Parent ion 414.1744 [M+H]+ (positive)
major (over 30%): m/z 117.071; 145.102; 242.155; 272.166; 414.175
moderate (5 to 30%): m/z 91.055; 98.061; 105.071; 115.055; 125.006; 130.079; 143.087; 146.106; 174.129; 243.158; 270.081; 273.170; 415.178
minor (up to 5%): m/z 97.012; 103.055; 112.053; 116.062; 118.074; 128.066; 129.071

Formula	C23H27NO4S
Precursor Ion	C23H28NO4S+
Smiles	c1ccc(S(=O)(=O)C2(C(=O)NC3CC(C)(c4ccccc4)C3)CCOCC2)cc1
Name	4-(benzenesulfonyl)-N-(3-methyl-3-phenylcyclobutyl)oxane-4-carboxamide
Instrument	Bruker timsTOF Pro 2
Collision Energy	stepped 20/40/60 eV
Ccs	201.3
